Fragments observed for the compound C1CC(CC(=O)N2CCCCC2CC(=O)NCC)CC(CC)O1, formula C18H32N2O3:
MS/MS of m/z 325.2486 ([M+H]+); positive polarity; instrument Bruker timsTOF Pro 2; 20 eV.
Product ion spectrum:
84.082;11% (C5H10N+) | 126.092;2% (C7H12NO+) | 155.107;4% (C9H15O2+) | 171.150;14% (C9H19N2O+) | 238.181;20% (C14H24NO2+) | 280.191;100% (C16H26NO3+) | 325.248;5% (C18H33N2O3+)
